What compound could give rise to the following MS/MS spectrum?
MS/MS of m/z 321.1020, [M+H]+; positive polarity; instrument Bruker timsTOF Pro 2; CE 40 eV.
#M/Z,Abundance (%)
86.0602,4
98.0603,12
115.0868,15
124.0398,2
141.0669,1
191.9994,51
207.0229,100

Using [M+H]+, the arithmetic 321.1020 - 1.0073 gives 320.0947 Da for M.
formula_candidates=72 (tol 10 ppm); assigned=C14H16N4O3S; error=+1.3 ppm; rdbe=9
With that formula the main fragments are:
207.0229 C9H7N2O2S+, loss of C5H10N2O
191.9994 C8H4N2O2S+, loss of C6H13N2O
115.0868 C5H11N2O+, loss of C9H6N2O2S
98.0603 C5H8NO+, loss of C9H9N3O2S
86.0602 C4H8NO+, loss of C10H9N3O2S
Fragments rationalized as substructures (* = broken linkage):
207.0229 *C(=O)Nc1nc2c(OC)cccc2s1
191.9994 *Oc1cccc2sc(NC(*)=O)nc12
115.0868 *N1CCC(C(N)=O)C1
The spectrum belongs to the C14H16N4O3S compound COc1cccc2sc(NC(=O)N3CCC(C(N)=O)C3)nc12.
